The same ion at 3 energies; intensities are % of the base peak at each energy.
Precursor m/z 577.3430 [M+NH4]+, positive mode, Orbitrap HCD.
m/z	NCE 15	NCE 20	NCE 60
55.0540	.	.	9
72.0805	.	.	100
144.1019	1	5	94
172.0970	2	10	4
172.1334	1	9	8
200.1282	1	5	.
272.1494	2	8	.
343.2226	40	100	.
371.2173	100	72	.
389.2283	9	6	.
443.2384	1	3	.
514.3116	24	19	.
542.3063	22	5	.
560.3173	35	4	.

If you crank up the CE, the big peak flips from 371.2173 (C18H31N2O6+) to 72.0805 (C4H10N+).
- Which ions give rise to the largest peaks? 560.3173 C26H46N3O10+, 542.3063 C26H44N3O9+, 514.3116 C25H44N3O8+, 371.2173 C18H31N2O6+, 343.2226 C17H31N2O5+, 172.0970 C8H14NO3+, 144.1019 C7H14NO2+, 72.0805 C4H10N+
- Which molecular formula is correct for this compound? C26H45N3O10
- Any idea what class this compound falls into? Peptidomimetics / Depsipeptides
- Tentative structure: C(NC(=O)C(C)OC(=O)C(NC(=O)C(OC(=O)C(NC(=O)C(C)O)C(C)C)C(C)C)C(C)C)(C(=O)O)C(C)C
